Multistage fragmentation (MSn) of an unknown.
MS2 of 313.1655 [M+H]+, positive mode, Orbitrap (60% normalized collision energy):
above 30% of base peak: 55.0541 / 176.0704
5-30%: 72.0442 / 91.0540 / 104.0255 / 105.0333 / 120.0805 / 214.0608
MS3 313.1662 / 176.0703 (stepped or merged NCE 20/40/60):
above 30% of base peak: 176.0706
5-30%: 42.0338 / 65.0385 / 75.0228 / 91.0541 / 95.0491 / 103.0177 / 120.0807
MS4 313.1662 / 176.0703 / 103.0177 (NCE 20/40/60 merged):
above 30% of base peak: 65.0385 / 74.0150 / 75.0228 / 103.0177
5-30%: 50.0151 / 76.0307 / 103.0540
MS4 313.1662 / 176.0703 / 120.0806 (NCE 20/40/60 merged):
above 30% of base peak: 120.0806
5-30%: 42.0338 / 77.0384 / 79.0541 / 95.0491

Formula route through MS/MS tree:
C17H21N4O2+, minus C7H11N3 gives C10H10NO2+, minus C3H7NO gives C7H3O+
C17H21N4O2+, minus C7H11N3 gives C10H10NO2+, minus C2O2 gives C8H10N+
Question: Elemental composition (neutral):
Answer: C17H20N4O2
Question: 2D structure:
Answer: CN(C)C(=O)c1ccc(C(=O)Nc2cnn(CC3CC3)c2)cc1
